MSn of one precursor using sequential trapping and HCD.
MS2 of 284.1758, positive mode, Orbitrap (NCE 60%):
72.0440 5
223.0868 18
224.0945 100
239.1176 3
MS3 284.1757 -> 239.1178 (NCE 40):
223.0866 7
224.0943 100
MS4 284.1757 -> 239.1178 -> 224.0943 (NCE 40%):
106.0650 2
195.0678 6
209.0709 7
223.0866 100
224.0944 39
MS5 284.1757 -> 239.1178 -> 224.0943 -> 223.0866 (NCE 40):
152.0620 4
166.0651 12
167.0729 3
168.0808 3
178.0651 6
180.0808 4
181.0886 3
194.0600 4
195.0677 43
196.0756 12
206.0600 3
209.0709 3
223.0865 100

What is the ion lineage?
C17H22N3O+ -(C2H7N)-> C15H15N2O+ -(CH3)-> C14H12N2O+ -(H)-> C14H11N2O+
Question: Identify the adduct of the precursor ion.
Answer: [M+H]+
Question: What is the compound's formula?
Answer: C17H21N3O
Question: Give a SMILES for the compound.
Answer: CN(C)C(=O)Nc1cccc(-c2ccc(N(C)C)cc2)c1
Question: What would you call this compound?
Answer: Atglistatin
